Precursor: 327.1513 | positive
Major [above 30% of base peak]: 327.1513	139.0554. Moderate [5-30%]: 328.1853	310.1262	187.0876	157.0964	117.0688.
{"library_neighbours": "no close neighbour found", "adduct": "[M+H]+", "candidate_formulas": "C14H22F4N2S (+0.1 ppm), C19H19FN2O2 (+3.0 ppm), C22H18N2O (+6.5 ppm), C16H23FN2O2S (-7.4 ppm); 44 CHNOPSFCl formulas within 10 ppm", "formula": "C19H19FN2O2", "neutral_losses": "H3N (ammonia) to 310.1262", "name": "1'-[(3-fluoro-4-methoxyphenyl)methyl]-1,2-dihydrospiro[indole-3,3'-pyrrolidin]-2-one", "smiles": "N1(Cc2ccc(OC)c(F)c2)CCC2(C1)C(=O)Nc1ccccc12", "instrument": "Bruker timsTOF Pro 2", "collision_energy": "20 eV", "ccs": "178.3"}
